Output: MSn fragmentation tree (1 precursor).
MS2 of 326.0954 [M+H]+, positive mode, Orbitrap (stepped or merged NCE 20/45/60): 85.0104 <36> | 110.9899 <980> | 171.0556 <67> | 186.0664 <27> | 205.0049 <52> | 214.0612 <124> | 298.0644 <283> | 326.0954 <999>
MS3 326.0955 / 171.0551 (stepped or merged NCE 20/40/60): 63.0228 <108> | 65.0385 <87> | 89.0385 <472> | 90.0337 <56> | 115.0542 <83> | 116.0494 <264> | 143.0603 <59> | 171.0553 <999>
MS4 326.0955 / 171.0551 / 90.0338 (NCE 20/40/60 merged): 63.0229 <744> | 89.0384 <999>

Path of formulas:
C17H16N3O2S+, minus C7H9NOS gives C10H7N2O+, minus C4H3NO gives C6H4N+
Formula: C17H15N3O2S
Smiles: CCOc1ccc(-c2cccc(NC(=O)c3cccs3)c2)nn1
